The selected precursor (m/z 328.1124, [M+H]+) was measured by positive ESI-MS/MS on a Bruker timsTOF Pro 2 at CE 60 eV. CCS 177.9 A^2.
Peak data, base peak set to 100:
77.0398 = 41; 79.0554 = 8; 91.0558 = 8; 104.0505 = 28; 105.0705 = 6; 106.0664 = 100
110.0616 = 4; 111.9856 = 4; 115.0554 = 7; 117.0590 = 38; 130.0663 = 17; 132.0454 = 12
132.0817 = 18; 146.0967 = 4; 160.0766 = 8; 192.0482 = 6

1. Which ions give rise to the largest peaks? 132.0817 C9H10N+; 132.0454 C8H6NO+; 130.0663 C9H8N+; 117.0590 C8H7N+; 106.0664 C7H8N+; 104.0505 C7H6N+; 79.0554 C6H7+; 77.0398 C6H5+
2. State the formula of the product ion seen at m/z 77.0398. C6H5+
3. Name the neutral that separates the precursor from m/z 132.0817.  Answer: C8H8N2O2S
4. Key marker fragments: 77.0398 = phenyl
5. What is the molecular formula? C17H17N3O2S
6. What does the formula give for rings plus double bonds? 11
7. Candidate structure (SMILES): O=C1C(Sc2nc(=O)ccn2C2CC2)CCN1c1ccccc1
